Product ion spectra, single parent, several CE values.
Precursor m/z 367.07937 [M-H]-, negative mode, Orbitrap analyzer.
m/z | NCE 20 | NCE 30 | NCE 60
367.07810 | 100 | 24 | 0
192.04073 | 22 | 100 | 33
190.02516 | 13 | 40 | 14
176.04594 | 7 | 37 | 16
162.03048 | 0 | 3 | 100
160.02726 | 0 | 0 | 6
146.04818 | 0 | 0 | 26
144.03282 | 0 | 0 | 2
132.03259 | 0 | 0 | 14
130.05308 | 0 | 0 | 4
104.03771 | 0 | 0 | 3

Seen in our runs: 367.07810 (C16H11N6O5-) tops the low-energy scan, 162.03048 (C7H4N3O2-) tops the high-energy scan.
fragments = 192.04073 C8H6N3O3-, 190.02516 C8H4N3O3-, 176.04594 C8H6N3O2-, 162.03048 C7H4N3O2-
formula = C16H12N6O5
smiles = O=[N+]([O-])c1ccc2nc(COCc3nc4ccc([N+](=O)[O-])cc4[nH]3)[nH]c2c1
